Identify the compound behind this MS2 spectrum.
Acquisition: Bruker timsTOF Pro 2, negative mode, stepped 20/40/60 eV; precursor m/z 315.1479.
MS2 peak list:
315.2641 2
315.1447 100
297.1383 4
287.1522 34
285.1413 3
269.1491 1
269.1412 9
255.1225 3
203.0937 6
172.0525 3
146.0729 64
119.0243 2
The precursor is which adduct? [M-H]-. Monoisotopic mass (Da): 316.1535. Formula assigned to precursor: C16H19N4O3-. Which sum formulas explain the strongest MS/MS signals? 297.1383 C16H17N4O2-; 287.1522 C15H19N4O2-; 269.1412 C15H17N4O-; 203.0937 C10H11N4O-; 146.0729 C8H8N3-. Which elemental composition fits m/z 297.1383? C16H17N4O2-. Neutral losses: H2O (water) to 297.1383; CO (carbon monoxide) to 287.1522. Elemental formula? C16H20N4O3. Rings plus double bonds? 9. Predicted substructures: amide; lactam; alcohol; pyridine; imidazole. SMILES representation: Cc1cn2cc(NC(=O)CN3CCCCC(O)C3=O)ccc2n1.
